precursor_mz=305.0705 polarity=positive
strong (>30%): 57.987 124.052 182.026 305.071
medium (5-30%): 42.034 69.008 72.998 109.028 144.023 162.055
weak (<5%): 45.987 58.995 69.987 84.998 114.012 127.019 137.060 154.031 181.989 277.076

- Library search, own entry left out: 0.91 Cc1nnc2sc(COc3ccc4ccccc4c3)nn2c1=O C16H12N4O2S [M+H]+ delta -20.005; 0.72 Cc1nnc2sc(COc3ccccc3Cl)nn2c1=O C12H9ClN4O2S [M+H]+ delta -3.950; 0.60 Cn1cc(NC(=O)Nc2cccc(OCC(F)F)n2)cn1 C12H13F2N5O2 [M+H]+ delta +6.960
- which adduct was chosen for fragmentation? [M+H]+
- Determine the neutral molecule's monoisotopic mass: 304.0630
- Formulas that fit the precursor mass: C13H12N4O3S (+0.7 ppm), C13H9F5N2O (-0.9 ppm), C21H8N2O (-1.4 ppm), C11H14FN2O5P (+2.6 ppm), C10H16ClF3N2OS (+2.7 ppm); 34 CHNOPSFCl formulas within 5 ppm
- Assigned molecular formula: C13H12N4O3S
- Write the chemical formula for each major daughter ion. 154.031 C5H6N4S+, 124.052 C7H8O2+, 109.028 C6H5O2+
- Top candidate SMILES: c1cc(OCc2nn3c(=O)c(C)nnc3s2)ccc1OC
- Instrument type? Orbitrap ID-X
- Energy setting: NCE 20/30/60 merged
